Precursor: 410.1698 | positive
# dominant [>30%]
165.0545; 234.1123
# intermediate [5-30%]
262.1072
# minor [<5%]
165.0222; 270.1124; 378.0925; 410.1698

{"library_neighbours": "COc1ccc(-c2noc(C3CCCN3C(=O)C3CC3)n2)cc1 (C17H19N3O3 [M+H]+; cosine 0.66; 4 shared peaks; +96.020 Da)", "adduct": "[M+H]+", "candidate_formulas": "C17H32ClN3O2S2 (+0.2 ppm), C22H23N3O5 (-3.0 ppm), C18H27N5O2S2 (+4.7 ppm), C10H29ClN7O6P (+4.8 ppm); 71 CHNOPSFCl formulas within 5 ppm", "formula": "C22H23N3O5", "name": "5-[1-(2,6-DIMETHOXYBENZOYL)PYRROLIDIN-2-YL]-3-(4-METHOXYPHENYL)-1,2,4-OXADIAZOLE", "smiles": "COc1ccc(-c2noc(C3CCCN3C(=O)c3c(OC)cccc3OC)n2)cc1", "instrument": "Orbitrap ID-X", "collision_energy": "20% (normalized)"}
